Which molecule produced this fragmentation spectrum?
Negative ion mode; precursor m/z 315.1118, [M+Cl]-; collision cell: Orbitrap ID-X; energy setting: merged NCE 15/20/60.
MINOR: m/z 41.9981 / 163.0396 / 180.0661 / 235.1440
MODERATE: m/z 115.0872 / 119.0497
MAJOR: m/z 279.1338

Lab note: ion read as [M+Cl]-, so M = 315.1118 - 34.9694 = 280.1424 Da.
Searched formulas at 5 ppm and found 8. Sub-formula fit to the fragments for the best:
C14H20N2O4 +0.3 ppm, 99%
C9H21ClN6O2 +3.4 ppm, 95%
C8H21N6O3P +4.0 ppm, 95%
Most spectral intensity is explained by C14H20N2O4; it sits at +0.3 ppm with RDBE 6.
Interpreting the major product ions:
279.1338 C14H19N2O4-, loss of hydrogen chloride (ClH)
119.0497 C8H7O-, loss of C6H13ClN2O3
115.0872 C5H11N2O-, loss of C9H9ClO3
Which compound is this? Val-Tyr, C14H20N2O4, SMILES CC(C)C(N)C(=O)NC(Cc1ccc(O)cc1)C(=O)O.
What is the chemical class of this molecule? Organic acids and derivatives > Carboxylic acids and derivatives > Amino acids, peptides, and analogues
